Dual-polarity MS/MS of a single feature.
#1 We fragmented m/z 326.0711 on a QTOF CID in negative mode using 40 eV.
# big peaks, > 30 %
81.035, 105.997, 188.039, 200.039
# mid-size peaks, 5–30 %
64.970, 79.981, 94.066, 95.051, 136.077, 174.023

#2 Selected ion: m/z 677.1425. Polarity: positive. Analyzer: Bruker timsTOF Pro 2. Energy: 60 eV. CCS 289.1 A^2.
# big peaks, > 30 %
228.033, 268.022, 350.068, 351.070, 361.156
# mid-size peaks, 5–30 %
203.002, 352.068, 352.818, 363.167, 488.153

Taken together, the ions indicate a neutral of 327.0784 from 326.0711 as [M-H]-; 327.0766 from 677.1425 as [2M+Na]+.
Neutral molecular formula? C14H17NO6S. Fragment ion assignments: from the [M-H]- precursor, 200.039 C8H10NO3S-; 188.039 C7H10NO3S-; 105.997 C2H4NO2S-; 94.066 C6H8N-; 81.035 C5H5O-. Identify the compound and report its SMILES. C(c1ccco1)C(C)NS(=O)(=O)c1c(C)oc(C)c1C(=O)O.
